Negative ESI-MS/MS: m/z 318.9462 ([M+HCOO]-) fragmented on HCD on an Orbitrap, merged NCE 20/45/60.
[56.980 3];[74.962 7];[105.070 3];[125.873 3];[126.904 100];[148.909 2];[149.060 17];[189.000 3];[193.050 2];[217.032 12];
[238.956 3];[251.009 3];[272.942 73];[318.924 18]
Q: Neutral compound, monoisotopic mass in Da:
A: 273.9491
Q: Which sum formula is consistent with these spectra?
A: C9H7IO2
Q: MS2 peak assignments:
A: 272.942 C9H6IO2-; 126.904 I-
Q: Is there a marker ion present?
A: 126.904 = iodide
Q: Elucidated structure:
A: O=C(O)C12C3C4C1C1C2C3C41I
Q: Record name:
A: 4-iodocubane-1-carboxylic acid
